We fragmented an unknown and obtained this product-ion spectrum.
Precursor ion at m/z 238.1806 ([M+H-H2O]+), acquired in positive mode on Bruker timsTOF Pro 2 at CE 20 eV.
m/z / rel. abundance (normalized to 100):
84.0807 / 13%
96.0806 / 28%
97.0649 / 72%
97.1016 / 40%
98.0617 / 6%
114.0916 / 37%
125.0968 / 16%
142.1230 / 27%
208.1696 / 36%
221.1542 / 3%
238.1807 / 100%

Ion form [M+H-H2O]+; neutral M computed as 238.1806 + 17.0033 = 255.1839.
10 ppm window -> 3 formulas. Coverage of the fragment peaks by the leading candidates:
C14H25NO3 +1.7 ppm, 75%
C7H22FN7O2 +7.8 ppm, 32%
m/z 125.0968 fits C14H25NO3 (as C8H13O+) and rules out C7H22FN7O2.
Since C14H25NO3 explains more fragment intensity than any rival, it was chosen (+1.7 ppm, RDBE 3).
Product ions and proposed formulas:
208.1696 C13H22NO+, loss of formaldehyde (CH2O)
142.1230 C8H16NO+, loss of C6H8O
125.0968 C8H13O+, loss of C6H11NO
114.0916 C6H12NO+, loss of C8H12O
97.1016 C7H13+, loss of C7H11NO2
97.0649 C6H9O+, loss of C8H15NO
96.0806 C6H10N+, loss of C8H14O2
The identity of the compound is O=C(CC1CCCCC1)NCC1(O)CCOCC1, formula C14H25NO3.
